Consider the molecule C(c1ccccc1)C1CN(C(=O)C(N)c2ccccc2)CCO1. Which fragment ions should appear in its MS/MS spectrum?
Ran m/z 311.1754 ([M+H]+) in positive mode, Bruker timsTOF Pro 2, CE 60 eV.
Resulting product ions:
174.092(11) <C11H12NO+>
146.097(5) <C10H12N+>
132.082(4) <C9H10N+>
130.066(4) <C9H8N+>
118.067(5) <C8H8N+>
117.071(9) <C9H9+>
117.058(10) <C8H7N+>
115.055(13) <C9H7+>
106.066(38) <C7H8N+>
105.070(62) <C8H9+>
103.055(21) <C8H7+>
91.055(100) <C7H7+>
90.047(2) <C7H6+>
79.055(49) <C6H7+>
77.040(27) <C6H5+>
Ion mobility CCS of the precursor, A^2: 172.1
